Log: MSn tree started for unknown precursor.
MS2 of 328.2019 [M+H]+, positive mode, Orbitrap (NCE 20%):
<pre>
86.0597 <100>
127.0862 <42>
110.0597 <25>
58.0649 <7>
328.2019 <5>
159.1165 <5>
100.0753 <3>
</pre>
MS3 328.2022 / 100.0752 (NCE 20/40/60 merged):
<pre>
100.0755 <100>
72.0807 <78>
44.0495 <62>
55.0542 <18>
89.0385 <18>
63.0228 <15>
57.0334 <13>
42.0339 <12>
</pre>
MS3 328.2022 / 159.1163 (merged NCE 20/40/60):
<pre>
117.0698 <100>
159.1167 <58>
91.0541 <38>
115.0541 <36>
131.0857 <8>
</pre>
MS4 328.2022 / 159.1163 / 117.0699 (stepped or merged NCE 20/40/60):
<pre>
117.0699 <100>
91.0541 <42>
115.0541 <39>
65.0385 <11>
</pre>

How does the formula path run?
C19H26N3O2+, minus C14H16N2O gives C5H10NO+
C19H26N3O2+, minus C7H11N3O2 gives C12H15+, minus C3H6 gives C9H9+
formula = C19H25N3O2
smiles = CCc1onc(C)c1NC(=O)NCC1CCc2ccccc2CC1
